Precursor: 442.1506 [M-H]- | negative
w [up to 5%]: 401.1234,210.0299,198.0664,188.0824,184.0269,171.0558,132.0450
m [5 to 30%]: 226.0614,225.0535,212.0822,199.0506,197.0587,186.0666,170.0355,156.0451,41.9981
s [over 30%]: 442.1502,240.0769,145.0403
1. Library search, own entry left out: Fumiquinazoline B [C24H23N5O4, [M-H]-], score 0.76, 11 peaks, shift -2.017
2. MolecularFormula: C24H21N5O4
3. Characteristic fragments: 41.9981 = cyanate
4. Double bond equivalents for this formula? 17
5. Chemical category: Diazanaphthalenes / Benzodiazines
6. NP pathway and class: Alkaloids; Anthranilic acid alkaloids; Quinazoline alkaloids
7. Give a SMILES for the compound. CC1C(=O)N2c3ccccc3C3(O)CC4C(=O)NC(C)(c5nc6ccccc6c(=O)n54)N1C23
8. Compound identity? BRD-K35234321-001-01-9
9. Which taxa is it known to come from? Aspergillus fumigatus
10. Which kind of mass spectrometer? Orbitrap ID-X
11. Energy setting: merged NCE 20/30/60
